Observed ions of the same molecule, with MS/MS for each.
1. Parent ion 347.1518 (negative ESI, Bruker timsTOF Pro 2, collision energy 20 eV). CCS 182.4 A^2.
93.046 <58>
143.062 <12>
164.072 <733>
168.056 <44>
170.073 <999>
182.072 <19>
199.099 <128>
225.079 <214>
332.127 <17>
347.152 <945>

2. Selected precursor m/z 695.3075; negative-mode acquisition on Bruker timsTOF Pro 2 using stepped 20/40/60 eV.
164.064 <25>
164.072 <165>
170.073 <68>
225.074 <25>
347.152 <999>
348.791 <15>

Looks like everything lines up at 348.1591 from 347.1518 as [M-H]-, 348.1574 from 695.3075 as [2M-H]- neutral.
Formula: C20H20N4O2
Fragments: from the [2M-H]- precursor, 347.152 C20H19N4O2-; 170.073 C10H8N3-; 164.072 C9H10NO2-
Smiles: COC(C(=O)N1CCc2nc[nH]c2C1c1cccnc1)c1ccccc1
